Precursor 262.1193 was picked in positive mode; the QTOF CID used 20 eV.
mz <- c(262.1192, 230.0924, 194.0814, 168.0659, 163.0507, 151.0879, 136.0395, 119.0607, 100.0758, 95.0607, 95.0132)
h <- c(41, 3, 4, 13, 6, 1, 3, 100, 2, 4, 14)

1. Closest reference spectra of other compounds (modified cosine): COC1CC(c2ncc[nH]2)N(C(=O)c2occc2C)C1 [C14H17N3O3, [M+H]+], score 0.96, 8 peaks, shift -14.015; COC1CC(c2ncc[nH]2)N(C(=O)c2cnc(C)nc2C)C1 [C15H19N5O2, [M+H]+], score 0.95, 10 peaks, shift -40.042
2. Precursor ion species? [M+H]+
3. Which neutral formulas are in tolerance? C10H16FN3O4 (-1.8 ppm), C13H15N3O3 (+2.6 ppm), C8H16ClN7O (+5.9 ppm), C11H12FN7 (-6.9 ppm); 15 CHNOPSFCl formulas within 10 ppm
4. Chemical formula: C13H15N3O3
5. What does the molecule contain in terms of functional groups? amide; methoxy; pyrrolidine; furan; imidazole
6. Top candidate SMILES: C1(c2ncc[nH]2)CC(OC)CN1C(=O)c1ccoc1
7. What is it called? 2-[(4R)-1-(furan-3-carbonyl)-4-methoxypyrrolidin-2-yl]-1H-imidazole
